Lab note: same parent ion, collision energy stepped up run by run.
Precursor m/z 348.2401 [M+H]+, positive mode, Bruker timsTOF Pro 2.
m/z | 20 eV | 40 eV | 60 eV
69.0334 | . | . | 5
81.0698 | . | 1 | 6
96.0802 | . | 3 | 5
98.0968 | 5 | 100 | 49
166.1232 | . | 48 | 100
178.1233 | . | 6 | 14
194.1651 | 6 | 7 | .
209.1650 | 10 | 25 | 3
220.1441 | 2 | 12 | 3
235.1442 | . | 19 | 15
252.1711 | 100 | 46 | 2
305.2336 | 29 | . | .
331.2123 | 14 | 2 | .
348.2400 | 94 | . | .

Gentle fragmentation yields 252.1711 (C13H22N3O2+) as the main ion, while stronger fragmentation makes 166.1232 (C10H16NO+) the main ion.
Which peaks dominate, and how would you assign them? 331.2123 C18H27N4O2+, 305.2336 C17H29N4O+, 252.1711 C13H22N3O2+, 235.1442 C13H19N2O2+, 220.1441 C12H18N3O+, 209.1650 C12H21N2O+, 178.1233 C11H16NO+, 166.1232 C10H16NO+
Best-fit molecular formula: C18H29N5O2
What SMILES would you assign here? Cc1cc(C)n(CC2CCCCN2C(=O)C2CCCN(C(N)=O)C2)n1
